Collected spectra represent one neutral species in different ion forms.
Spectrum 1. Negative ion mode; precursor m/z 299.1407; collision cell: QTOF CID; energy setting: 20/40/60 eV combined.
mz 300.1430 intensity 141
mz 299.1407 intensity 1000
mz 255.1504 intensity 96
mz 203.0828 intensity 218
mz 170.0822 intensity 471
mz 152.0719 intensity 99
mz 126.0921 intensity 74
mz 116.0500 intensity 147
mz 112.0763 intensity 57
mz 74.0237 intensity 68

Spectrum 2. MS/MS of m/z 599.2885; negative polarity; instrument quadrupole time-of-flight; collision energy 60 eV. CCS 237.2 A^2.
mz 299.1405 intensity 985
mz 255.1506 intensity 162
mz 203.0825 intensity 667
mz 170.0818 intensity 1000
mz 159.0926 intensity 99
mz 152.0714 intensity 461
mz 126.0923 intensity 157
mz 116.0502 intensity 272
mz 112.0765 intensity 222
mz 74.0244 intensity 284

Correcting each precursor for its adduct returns 300.1480 from 299.1407 as [M-H]-, 300.1479 from 599.2885 as [2M-H]-.
FORMULA	C17H20N2O3
FRAGMENTS	from the [M-H]- precursor, 255.1504 C16H19N2O-, 203.0828 C11H11N2O2-, 170.0822 C8H12NO3-, 152.0719 C8H10NO2-, 116.0500 C8H6N-
SMILES	CC(C(=O)NC(Cc1c[nH]c2ccccc12)C(=O)O)C1CC1
NAME	2-(2-cyclopropylpropanamido)-3-(1H-indol-3-yl)propanoic acid
